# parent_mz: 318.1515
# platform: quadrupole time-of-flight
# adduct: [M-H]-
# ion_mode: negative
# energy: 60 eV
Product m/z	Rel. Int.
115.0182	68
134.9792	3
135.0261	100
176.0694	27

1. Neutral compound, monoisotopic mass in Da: 319.1584
2. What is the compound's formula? C18H22FNO3
3. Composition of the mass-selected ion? C18H21FNO3-
4. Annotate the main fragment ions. 135.0261 C8H4FO-; 115.0182 C8H3O-
5. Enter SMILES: O=C(NCC1(CCO)CCCCC1)c1cc2cc(F)ccc2o1
